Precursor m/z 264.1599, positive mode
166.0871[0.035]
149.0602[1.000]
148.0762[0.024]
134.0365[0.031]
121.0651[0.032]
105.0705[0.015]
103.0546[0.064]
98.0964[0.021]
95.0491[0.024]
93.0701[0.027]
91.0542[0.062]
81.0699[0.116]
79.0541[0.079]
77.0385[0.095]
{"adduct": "[M+H]+", "neutral_mass": "263.1521", "formula": "C15H21NO3", "diagnostic_ions": "91.0542 = benzyl/tropylium; 77.0385 = phenyl", "smiles": "CCc1ccc(C(=O)NC2CC(O)C2(C)C)c(O)c1", "name": "4-ethyl-2-hydroxy-N-(3-hydroxy-2,2-dimethylcyclobutyl)benzamide", "instrument": "Bruker timsTOF Pro 2", "collision_energy": "40 eV", "ccs": "164.4"}
